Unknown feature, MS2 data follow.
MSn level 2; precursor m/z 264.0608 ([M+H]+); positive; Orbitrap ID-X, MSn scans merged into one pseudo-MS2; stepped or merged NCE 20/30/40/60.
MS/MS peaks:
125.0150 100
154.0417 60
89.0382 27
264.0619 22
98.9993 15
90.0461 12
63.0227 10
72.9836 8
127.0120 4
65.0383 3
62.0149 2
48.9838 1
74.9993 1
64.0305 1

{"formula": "C14H14ClNS", "smiles": "c1ccc(Cl)c(CN2CCc3sccc3C2)c1", "name": "ticlopidine"}
